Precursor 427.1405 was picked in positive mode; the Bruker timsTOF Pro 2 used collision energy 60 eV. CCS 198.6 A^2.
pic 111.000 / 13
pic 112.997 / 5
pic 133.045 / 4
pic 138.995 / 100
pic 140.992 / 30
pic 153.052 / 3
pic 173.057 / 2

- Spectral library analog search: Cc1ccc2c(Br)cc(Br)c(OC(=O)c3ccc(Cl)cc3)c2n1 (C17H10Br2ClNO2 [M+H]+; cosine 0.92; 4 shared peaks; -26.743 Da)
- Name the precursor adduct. [M+H]+
- Formula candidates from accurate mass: C21H22ClF3N2O2 (+2.4 ppm), C15H23F5O8 (+4.5 ppm), C17H15FN10O3 (+4.6 ppm), C17H25ClF2N2O6 (-8.7 ppm); 232 CHNOPSFCl formulas within 10 ppm
- Neutral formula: C21H22ClF3N2O2
- Which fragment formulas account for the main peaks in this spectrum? 138.995 C7H4ClO+; 133.045 C9H6F+
- Predicted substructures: amide, benzene ring, trifluoromethyl, aryl chloride
- Top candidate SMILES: c1(C(C)NC(=O)C(NC(=O)c2ccccc2Cl)C(C)C)cccc(C(F)(F)F)c1
